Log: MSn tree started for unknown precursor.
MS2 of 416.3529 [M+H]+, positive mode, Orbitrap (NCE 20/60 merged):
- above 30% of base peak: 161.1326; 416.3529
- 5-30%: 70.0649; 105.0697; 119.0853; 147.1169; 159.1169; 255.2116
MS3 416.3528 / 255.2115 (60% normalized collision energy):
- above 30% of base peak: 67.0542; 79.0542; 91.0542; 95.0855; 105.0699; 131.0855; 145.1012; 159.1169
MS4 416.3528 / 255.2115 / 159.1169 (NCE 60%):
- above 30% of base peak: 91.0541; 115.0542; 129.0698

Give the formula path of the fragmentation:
C27H46NO2+, minus C8H19NO2 gives C19H27+, minus C7H12 gives C12H15+
Formula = C27H45NO2
Class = Steroidal alkaloids
Smiles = CC1CCC2(NC1)OC1CC3C4CCC5CC(O)CCC5(C)C4CCC3(C)C1C2C
Name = Tomatidine
Main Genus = Solanum
